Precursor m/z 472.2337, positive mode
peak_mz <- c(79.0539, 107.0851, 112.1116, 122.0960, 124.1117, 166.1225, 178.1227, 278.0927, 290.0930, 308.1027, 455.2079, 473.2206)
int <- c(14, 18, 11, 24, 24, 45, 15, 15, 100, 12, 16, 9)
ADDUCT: [M+H]+
NEUTRAL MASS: 471.2270
CANDIDATE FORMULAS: C23H33F3N3O2P (+0.4 ppm), C27H29N5O3 (-1.3 ppm), C27H32ClF2N3 (+2.4 ppm); 74 CHNOPSFCl formulas within 5 ppm
FORMULA: C27H29N5O3
FRAGMENTS: 166.1225 C10H16NO+; 124.1117 C8H14N+; 122.0960 C8H12N+
CLASS: Diphenylethers
SMILES: C=CC(=O)N1CCC(C2CCNc3c(C(N)=O)c(-c4ccc(Oc5ccccc5)cc4)nn32)CC1
NAME: Zanubrutinib
INSTRUMENT: Orbitrap ID-X
COLLISION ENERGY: 45% (normalized)
